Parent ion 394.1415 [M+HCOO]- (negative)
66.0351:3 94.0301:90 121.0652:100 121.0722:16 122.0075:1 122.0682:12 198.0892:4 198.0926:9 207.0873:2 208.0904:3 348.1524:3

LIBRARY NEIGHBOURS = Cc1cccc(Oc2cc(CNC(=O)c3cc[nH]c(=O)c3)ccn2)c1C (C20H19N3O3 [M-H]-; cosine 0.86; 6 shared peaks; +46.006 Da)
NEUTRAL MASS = 349.1426
FORMULA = C20H19N3O3
PRECURSOR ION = C21H20N3O5-
FRAGMENTS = 198.0926 C13H12NO-; 121.0652 C8H9O-; 94.0301 C5H4NO-
GROUPS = amide, benzene ring, pyridine
SMILES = Cc1ccc(Oc2cc(CNC(=O)c3cc[nH]c(=O)c3)ccn2)cc1C
INSTRUMENT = Bruker timsTOF Pro 2
COLLISION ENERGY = 60 eV
CCS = 185.9
